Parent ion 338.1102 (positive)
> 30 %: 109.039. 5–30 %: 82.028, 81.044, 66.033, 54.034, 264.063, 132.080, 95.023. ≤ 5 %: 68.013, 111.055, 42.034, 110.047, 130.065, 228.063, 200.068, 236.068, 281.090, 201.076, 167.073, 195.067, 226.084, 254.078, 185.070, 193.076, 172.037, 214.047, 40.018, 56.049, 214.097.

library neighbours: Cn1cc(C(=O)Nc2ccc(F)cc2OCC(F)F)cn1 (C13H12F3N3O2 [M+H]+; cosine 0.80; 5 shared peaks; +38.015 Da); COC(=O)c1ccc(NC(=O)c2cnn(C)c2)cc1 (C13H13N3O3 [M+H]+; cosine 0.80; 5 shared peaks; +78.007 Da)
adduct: [M+H]+
candidate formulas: C13H21ClFN3O2S (+0.7 ppm), C19H13F2N3O (+0.8 ppm), C10H16FN5O7 (-1.3 ppm), C16H14F3N3O2 (-2.6 ppm), C9H19F3N3O5P (+4.4 ppm); 38 CHNOPSFCl formulas within 5 ppm
formula: C16H14F3N3O2
fragments: 109.039 C5H5N2O+, 81.044 C4H5N2+, 54.034 C3H4N+
groups: amide; methoxy; benzene ring; pyrimidine; trifluoromethyl
smiles: c1ccc2c(c1)N(C(=O)c1ccnc(OC)n1)CCC2C(F)(F)F
instrument: Orbitrap ID-X
collision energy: 60% (normalized)
